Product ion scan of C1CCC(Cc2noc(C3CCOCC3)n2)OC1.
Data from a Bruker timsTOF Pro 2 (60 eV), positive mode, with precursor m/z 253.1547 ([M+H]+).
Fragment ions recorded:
M/Z|RelativeIntensity
65.0385|0.159
67.0543|0.378
68.0130|0.179
77.0386|1.000
79.0541|0.865
80.0500|0.294
81.0446|0.205
81.0701|0.167
82.0521|0.287
82.0653|0.369
85.0392|0.222
94.0655|0.208
95.0601|0.293
97.0650|0.156
106.0650|0.202
108.0685|0.413
